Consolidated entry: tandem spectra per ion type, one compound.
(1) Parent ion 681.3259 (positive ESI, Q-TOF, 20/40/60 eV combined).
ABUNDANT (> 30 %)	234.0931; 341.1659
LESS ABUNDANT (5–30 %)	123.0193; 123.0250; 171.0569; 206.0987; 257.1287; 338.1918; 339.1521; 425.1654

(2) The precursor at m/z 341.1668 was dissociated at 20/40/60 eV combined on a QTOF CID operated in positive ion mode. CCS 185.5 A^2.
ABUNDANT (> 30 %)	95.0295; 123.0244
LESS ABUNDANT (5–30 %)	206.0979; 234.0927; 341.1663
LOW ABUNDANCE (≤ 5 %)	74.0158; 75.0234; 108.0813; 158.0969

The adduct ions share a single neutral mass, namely 340.1593 from 681.3259 as [2M+H]+, 340.1595 from 341.1668 as [M+H]+.
formula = C20H21FN2O2
fragments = from the [2M+H]+ precursor, 341.1659 C20H22FN2O2+
smiles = Cc1cccc(NC(=O)C2CCN(C(=O)c3ccc(F)cc3)CC2)c1
